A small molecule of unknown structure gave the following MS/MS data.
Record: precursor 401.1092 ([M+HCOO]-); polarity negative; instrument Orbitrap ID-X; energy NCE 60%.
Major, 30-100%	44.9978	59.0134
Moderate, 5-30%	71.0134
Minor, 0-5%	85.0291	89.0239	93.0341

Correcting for [M+HCOO]-, the parent compound comes out at 401.1092 - 44.9982 = 356.1110 Da.
Elemental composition C16H20O9 (+0.7 ppm, RDBE 7), picked from 51 formulas within 5 ppm.
Formulas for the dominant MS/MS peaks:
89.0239 C3H5O3-, loss of C14H16O8
71.0134 C3H3O2-, loss of C14H18O9
59.0134 C2H3O2-, loss of C15H18O9; acetate or sugar cross-ring ion
44.9978 CHO2-, loss of C16H20O9
Observed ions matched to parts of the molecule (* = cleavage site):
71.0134 *C(O)C(*)CO
Matched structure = Gentiopicroside, C16H20O9, C=CC1C2=CCOC(=O)C2=COC1OC1OC(CO)C(O)C(O)C1O
